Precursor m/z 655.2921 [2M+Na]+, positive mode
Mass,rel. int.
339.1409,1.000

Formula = C14H19F3N4O
Instrument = Bruker timsTOF Pro 2
Collision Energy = 20 eV
Ccs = 258.6
